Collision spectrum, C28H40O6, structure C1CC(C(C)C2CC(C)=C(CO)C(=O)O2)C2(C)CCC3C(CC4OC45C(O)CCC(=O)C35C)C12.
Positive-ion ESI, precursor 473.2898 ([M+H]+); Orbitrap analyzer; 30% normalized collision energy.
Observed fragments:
large: 67.054 [C5H7+], 95.049 [C6H7O+], 265.159 [C19H21O+], 283.170 [C19H23O2+], 301.181 [C19H25O3+]. medium: 107.085 [C8H11+], 145.101 [C11H13+], 147.117 [C11H15+], 189.091 [C12H13O2+], 255.175 [C18H23O+], 267.175 [C19H23O+], 325.216 [C22H29O2+].
